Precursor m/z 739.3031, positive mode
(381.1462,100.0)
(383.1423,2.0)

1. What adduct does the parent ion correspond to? [2M+Na]+
2. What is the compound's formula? C19H23ClN4O
3. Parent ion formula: C38H46Cl2N8NaO2+
4. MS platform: Bruker timsTOF Pro 2
5. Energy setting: 60 eV
6. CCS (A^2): 293.2
